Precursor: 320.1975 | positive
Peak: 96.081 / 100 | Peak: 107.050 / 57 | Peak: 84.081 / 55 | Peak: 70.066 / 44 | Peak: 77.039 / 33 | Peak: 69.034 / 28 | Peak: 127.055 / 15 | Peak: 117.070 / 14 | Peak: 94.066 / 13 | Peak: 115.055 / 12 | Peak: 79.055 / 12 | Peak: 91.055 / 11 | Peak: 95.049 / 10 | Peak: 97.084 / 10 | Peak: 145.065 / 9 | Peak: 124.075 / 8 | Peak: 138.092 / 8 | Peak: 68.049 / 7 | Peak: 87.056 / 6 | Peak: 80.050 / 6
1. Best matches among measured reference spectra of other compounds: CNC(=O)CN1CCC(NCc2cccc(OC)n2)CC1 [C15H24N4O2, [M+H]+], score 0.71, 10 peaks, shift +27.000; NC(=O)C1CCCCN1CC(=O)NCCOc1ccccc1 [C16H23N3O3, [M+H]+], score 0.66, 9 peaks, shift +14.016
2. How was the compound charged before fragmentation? [M+H]+
3. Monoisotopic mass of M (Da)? 319.1896
4. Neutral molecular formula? C17H25N3O3
5. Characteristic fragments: 84.081 = tetrahydropyridinium (piperidine type); 77.039 = phenyl
6. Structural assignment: NC(=O)CN1CCC(NC(=O)CCCOc2ccccc2)CC1
7. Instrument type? Bruker timsTOF Pro 2
8. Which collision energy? 60 eV
9. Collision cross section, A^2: 174.3
